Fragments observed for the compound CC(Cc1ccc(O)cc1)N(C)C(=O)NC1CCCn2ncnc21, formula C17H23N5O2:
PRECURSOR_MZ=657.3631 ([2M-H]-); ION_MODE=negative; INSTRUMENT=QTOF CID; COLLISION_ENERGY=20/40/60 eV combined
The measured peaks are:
mz[95.0604] = 0.02, mz[120.0568] = 0.04, mz[133.0647] = 0.05, mz[137.0839] = 0.05, mz[138.0660] = 0.08, mz[164.1073] = 0.20, mz[194.1055] = 0.08, mz[328.1771] = 1.00
Ion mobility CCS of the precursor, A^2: 255.6
